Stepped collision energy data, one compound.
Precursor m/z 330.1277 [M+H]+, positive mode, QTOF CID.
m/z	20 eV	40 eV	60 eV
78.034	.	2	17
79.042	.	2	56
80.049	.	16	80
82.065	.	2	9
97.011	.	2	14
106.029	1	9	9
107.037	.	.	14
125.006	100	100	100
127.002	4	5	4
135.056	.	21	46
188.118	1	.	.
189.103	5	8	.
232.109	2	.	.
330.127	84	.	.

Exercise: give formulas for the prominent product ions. 135.056 C7H7N2O+; 125.006 C6H5OS+; 107.037 C6H5NO+; 97.011 C5H5S+; 80.049 C5H6N+; 79.042 C5H5N+; 78.034 C5H4N+. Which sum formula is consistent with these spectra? C17H19N3O2S. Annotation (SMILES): Cc1ccc(C(=O)NC2CCN(C(=O)c3ccncc3)CC2)s1.
